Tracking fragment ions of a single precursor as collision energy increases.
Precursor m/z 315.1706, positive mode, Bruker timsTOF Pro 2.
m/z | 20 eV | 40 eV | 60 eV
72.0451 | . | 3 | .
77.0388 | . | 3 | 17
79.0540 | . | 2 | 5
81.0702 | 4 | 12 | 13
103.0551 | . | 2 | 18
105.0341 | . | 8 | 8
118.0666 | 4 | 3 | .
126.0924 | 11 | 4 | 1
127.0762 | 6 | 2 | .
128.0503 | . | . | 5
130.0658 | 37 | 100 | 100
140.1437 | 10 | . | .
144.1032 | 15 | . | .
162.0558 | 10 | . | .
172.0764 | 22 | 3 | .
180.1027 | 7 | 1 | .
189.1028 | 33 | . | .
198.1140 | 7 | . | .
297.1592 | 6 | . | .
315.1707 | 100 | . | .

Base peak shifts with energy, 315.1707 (C18H23N2O3+) first, then 130.0658 (C9H8N+) at the top of the ramp.
What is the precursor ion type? [M+H]+. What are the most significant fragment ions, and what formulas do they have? 189.1028 C11H13N2O+, 172.0764 C11H10NO+, 144.1032 C7H14NO2+, 140.1437 C9H18N+, 130.0658 C9H8N+, 126.0924 C7H12NO+, 81.0702 C6H9+, 77.0388 C6H5+. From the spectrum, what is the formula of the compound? C18H22N2O3. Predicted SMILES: O=C(CCn1ccc2ccccc21)NC1CCC(C(=O)O)CC1. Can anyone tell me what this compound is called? 4-[3-(1H-indol-1-yl)propanamido]cyclohexane-1-carboxylic acid.
